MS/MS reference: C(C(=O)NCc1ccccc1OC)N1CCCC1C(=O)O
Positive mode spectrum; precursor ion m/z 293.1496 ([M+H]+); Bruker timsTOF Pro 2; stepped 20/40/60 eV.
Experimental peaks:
m/z | Abund % | assignment
70.067 | 9 | C4H8N+
82.066 | 10 | C5H8N+
84.082 | 2 | C5H10N+
91.055 | 86 | C7H7+
93.071 | 7 | C7H9+
100.077 | 54 | C5H10NO+
121.066 | 100 | C8H9O+
128.071 | 97 | C6H10NO2+
138.092 | 3 | C8H12NO+
171.077 | 3 | C7H11N2O3+
247.145 | 78 | C14H19N2O2+
293.151 | 25 | C15H21N2O4+
